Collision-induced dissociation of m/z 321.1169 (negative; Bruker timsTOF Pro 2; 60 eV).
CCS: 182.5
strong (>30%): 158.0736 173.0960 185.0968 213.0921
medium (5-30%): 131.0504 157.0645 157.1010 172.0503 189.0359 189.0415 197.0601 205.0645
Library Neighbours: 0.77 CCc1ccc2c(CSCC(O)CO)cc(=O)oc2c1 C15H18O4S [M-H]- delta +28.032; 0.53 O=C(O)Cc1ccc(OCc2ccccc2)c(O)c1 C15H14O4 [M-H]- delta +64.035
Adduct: [M-H]-
Formula: C17H22O4S
Precursor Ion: C17H21O4S-
Fragments: 213.0921 C14H13O2-; 197.0601 C13H9O2-; 185.0968 C13H13O-; 173.0960 C12H13O-; 172.0503 C11H8O2-; 158.0736 C11H10O-; 157.0645 C11H9O-; 131.0504 C9H7O-
Groups: alcohol, thioether, benzene ring
Smiles: Cc1cc2oc(=O)cc(CSCC(O)CO)c2cc1C(C)C
